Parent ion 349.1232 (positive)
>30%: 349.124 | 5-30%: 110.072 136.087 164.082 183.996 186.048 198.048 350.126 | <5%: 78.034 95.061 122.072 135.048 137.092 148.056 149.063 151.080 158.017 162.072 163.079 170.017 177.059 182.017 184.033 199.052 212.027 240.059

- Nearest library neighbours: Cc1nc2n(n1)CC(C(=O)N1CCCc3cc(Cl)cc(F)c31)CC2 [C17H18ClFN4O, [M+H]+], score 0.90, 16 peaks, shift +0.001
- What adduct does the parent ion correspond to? [M+H]+
- Formulas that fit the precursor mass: C20H19F3S (-0.1 ppm), C17H18ClFN4O (+1.7 ppm), C14H16N6O5 (-6.6 ppm); 94 CHNOPSFCl formulas within 10 ppm
- What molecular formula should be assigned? C17H18ClFN4O
- Any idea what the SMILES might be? Cc1nc2n(n1)CC(C(=O)N1CCCc3c(Cl)ccc(F)c31)CC2
- Instrument: Bruker timsTOF Pro 2
- Collision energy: 20/40/60 eV combined
- CCS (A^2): 180.3
